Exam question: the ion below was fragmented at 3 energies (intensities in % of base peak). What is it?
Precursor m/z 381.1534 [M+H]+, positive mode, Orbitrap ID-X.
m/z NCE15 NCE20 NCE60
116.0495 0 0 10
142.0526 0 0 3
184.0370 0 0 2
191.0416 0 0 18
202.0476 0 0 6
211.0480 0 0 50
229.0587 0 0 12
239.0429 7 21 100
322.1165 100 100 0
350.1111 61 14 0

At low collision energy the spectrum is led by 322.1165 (C16H15F3N3O+); at high energy, 239.0429 (C11H6F3N2O+) takes over.
fragments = 350.1111 C17H15F3N3O2+, 322.1165 C16H15F3N3O+, 239.0429 C11H6F3N2O+, 211.0480 C10H6F3N2+, 191.0416 C10H5F2N2+
formula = C18H19F3N4O2
smiles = CNC(=O)C1(NC(=O)c2cccc(-n3nccc3C(F)(F)F)c2)CCCC1
